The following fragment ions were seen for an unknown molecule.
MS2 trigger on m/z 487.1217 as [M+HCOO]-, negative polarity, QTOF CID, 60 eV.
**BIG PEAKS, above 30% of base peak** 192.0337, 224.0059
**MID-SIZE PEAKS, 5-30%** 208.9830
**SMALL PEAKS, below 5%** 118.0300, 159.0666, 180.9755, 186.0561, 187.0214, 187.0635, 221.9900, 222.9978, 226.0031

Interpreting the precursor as [M+HCOO]- gives M = 487.1217 - 44.9982, i.e. 442.1235 Da.
Elemental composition C22H23ClN4O2S (+1.1 ppm, RDBE 13), picked from 298 formulas within 10 ppm.
Given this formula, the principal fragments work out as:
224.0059 C9H7ClN3S-, loss of C14H17NO4
186.0561 C11H8NO2-, loss of C12H16ClN3O2S
Substructures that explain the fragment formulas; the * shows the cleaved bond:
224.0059 *Sc1nnc(-c2ccc(Cl)cc2)n1C
186.0561 *Oc1ccc(C(NC(*)=O)C2CC2)cc1
Pretty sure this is COc1ccc(C(NC(=O)CSc2nnc(-c3ccc(Cl)cc3)n2C)C2CC2)cc1 - formula checks out as C22H23ClN4O2S.
